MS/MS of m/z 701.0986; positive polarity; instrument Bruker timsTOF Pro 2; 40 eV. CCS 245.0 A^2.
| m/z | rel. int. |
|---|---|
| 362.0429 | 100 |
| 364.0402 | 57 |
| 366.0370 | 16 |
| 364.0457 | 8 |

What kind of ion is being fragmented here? [2M+Na]+. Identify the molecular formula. C15H15Cl2N3O2.
